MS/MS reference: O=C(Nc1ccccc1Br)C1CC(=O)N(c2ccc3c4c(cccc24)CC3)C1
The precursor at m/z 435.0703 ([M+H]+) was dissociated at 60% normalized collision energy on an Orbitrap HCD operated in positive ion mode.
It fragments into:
154.0647 38 C11H8N+
154.0775 225 C12H10+
155.0853 94 C12H11+
167.0729 204 C12H9N+
182.0964 999 C13H12N+
195.0678 22 C13H9NO+
